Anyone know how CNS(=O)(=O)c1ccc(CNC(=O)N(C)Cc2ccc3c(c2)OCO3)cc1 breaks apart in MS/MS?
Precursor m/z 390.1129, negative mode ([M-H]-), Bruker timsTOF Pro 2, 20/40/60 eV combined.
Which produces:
s [30-100%]: [120.0458 [C7H6NO-], 121.0300 [C7H5O2-], 168.0128 [C7H6NO2S-], 177.0669 [C9H9N2O2-], 225.0341 [C9H9N2O3S-], 390.1136 [C18H20N3O5S-]]
m [5-30%]: [316.0652 [C16H14NO4S-], 333.0920 [C16H17N2O4S-]]
